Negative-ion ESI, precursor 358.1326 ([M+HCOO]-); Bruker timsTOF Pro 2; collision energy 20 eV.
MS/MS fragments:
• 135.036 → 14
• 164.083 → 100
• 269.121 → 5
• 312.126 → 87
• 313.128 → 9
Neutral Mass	313.1339
Neutral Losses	CH2O2 (formic acid from the adduct) to 312.126
Formula	C16H16FN5O
Smiles	Cn1cc(C2CN(c3cccc(F)c3C#N)CC2C(N)=O)cn1
Name	(3R,4S)-1-(2-cyano-3-fluorophenyl)-4-(1-methyl-1H-pyrazol-4-yl)pyrrolidine-3-carboxamide
